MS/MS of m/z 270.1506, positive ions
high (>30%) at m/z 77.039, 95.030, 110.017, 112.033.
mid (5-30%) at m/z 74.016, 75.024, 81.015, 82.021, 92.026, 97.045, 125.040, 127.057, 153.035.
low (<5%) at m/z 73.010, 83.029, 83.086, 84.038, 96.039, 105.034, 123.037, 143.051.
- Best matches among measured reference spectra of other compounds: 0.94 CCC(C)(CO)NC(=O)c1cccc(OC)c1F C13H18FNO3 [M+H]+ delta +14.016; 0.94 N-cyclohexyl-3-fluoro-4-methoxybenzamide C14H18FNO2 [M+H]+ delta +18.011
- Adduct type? [M+H]+
- Formula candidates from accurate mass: C7H20FN7OS (-0.3 ppm), C14H20FNO3 (+2.2 ppm), C11H25Cl2N3 (+2.9 ppm), C7H17F2N7O2 (+8.0 ppm), C9H23N3O4S (+8.9 ppm); 16 CHNOPSFCl formulas within 10 ppm
- Which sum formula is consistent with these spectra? C14H20FNO3
- Product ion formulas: 153.035 C8H6FO2+; 127.057 C7H8FO+; 125.040 C7H6FO+; 112.033 C6H5FO+; 110.017 C6H3FO+; 97.045 C6H6F+; 95.030 C6H4F+; 82.021 C5H3F+
- Unsaturation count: 5
- Any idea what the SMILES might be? COc1cc(C(=O)NC(C)(C)C(C)(C)O)ccc1F
- Instrument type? Bruker timsTOF Pro 2
- Which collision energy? 60 eV
- Collision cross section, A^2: 162.3
